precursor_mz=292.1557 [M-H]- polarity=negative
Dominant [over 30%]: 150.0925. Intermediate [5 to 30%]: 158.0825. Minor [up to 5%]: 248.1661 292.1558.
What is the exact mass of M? 293.1627
Deduce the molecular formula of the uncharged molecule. C16H23NO4
Best-matching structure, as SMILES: O=C(O)CC1(NC(=O)C2CC3C=CC2CC3)CCOCC1
MS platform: Bruker timsTOF Pro 2
Collision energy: 40 eV
Collision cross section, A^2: 173.9
